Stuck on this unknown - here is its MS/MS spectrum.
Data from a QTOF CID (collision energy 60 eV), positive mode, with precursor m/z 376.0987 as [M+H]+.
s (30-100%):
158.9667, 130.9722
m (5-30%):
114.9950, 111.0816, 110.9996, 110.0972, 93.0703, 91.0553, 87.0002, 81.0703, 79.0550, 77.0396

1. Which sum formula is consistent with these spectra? C16H22ClNO5S
2. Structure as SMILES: O=C(CCS(=O)(=O)c1cccc(Cl)c1)NCC1(CO)CCOCC1
